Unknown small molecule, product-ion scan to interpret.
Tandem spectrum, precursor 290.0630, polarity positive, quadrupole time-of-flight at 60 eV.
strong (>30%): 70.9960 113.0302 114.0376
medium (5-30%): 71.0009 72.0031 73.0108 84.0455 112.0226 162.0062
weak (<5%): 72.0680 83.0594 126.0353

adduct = [M+H]+
neutral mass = 289.0555
precursor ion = C10H16N3O3S2+
fragments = 114.0376 C5H8NS+; 113.0302 C5H7NS+; 112.0226 C5H6NS+; 84.0455 C4H6NO+; 72.0680 C3H8N2+
formula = C10H15N3O3S2
rdbe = 5
groups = amide; sulfonamide; thiazole
name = N-{1-[(2,4-dimethyl-1,3-thiazol-5-yl)sulfonyl]azetidin-3-yl}acetamide
smiles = CC(=O)NC1CN(S(=O)(=O)c2sc(C)nc2C)C1
